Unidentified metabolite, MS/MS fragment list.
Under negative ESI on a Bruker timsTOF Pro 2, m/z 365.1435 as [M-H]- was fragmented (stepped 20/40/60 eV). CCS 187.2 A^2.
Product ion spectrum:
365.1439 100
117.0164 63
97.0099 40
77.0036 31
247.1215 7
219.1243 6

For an [M-H]- ion, the uncharged species has mass 365.1435 + 1.0073 = 366.1508 Da.
Filtering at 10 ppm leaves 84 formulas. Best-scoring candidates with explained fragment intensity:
C17H20F2N4O3 +1.2 ppm, 100%
C16H27FO6S -1.3 ppm, 100%
C12H18N10O4 -1.3 ppm, 100%
C14H21F3N4O4 -1.9 ppm, 100%
C16H24F2O7 +4.8 ppm, 100%
C17H20F2N4O3 and C12H18N10O4 tie on the fragments. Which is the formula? C17H20F2N4O3 (+1.2 ppm, RDBE 9).
Assign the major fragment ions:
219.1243 C11H15N4O-, loss of C6H4F2O2
117.0164 C5H3F2O-, loss of C12H16N4O2
97.0099 C5H2FO-, loss of C12H17FN4O2
77.0036 C5HO-, loss of C12H18F2N4O2
For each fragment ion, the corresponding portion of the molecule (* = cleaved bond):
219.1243 *NCC1CC(=O)N(C)C1c1cnn(C)c1C
117.0164 *c1ccc(C(F)F)o1
Spectrum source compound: C1(CNC(=O)c2ccc(C(F)F)o2)CC(=O)N(C)C1c1cnn(C)c1C, C17H20F2N4O3.
